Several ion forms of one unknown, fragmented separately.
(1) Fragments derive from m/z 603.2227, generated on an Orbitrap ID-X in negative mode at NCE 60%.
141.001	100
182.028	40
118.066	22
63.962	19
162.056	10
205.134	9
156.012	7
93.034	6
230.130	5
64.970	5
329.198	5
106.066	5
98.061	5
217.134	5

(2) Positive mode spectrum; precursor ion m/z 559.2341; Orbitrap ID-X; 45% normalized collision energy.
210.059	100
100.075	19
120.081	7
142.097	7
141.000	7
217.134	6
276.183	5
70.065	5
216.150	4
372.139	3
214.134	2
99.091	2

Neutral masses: 558.2245 from 603.2227 as [M+HCOO]-, 558.2268 from 559.2341 as [M+H]+.
Formula: C26H34N6O6S
Fragments: from the [M+H]+ precursor, 210.059 C10H12NO2S+; 142.097 C6H12N3O+; 141.000 C6H5O2S+; 120.081 C8H10N+; 100.075 C5H10NO+
Smiles: NC(N)=NCCCCC(=O)Nc1ccc(CC(NC(=O)C2CCCN2S(=O)(=O)c2ccccc2)C(=O)O)cc1
